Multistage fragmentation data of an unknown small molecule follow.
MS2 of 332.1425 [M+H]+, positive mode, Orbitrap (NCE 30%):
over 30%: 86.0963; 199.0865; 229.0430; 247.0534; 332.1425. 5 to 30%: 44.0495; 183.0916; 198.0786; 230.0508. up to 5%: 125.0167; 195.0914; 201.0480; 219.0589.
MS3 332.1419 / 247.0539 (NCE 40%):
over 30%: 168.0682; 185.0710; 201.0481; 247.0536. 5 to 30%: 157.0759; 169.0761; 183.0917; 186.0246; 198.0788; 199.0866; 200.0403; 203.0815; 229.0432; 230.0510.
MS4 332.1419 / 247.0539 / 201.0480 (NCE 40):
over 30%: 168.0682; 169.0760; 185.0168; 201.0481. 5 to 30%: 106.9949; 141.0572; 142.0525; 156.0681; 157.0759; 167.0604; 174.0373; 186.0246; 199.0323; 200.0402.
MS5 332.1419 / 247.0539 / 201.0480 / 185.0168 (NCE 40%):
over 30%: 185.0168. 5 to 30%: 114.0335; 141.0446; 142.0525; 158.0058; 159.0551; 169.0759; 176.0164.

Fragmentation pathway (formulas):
C17H22N3O2S+, minus C5H11N gives C12H11N2O2S+, minus CH2O2 gives C11H9N2S+, minus CH4 gives C10H5N2S+
FORMULA	C17H21N3O2S
SMILES	CCCCN1CN(c2ccc(C)cc2)c2ncccc2S1(=O)=O
NAME	2-BUTYL-4-(4-METHYLPHENYL)-3,4-DIHYDRO-2H-PYRIDO[2,3-E][1,2,4]THIADIAZINE 1,1-DIOXIDE
